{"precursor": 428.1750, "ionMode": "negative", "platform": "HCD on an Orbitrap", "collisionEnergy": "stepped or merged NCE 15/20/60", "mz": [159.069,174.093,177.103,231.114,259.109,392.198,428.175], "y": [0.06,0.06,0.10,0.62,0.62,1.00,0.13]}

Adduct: [M+Cl]-
Candidate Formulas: C23H27N3O3 (+0.9 ppm), C21H32NO4P (-3.3 ppm), C18H27F4N3O2 (+4.2 ppm); 32 CHNOPSFCl formulas within 5 ppm
Formula: C23H27N3O3
Fragments: 392.198 C23H26N3O3-; 259.109 C14H15N2O3-; 231.114 C13H15N2O2-
Neutral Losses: ClH (hydrogen chloride) to 392.198
Smiles: CN(C)C(=O)Cc1ccc(NC(=O)C2CC(=O)N(c3ccccc3CC)C2)cc1
